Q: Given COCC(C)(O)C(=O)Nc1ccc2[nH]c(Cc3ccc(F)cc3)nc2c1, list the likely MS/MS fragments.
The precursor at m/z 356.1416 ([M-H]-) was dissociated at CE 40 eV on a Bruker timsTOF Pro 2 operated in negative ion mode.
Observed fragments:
224.0763 / 2
225.0833 / 2 [C14H10FN2-]
239.0869 / 4
240.0933 / 100 [C14H11FN3-]
250.0797 / 6 [C15H9FN3-]
266.0731 / 5 [C15H9FN3O-]
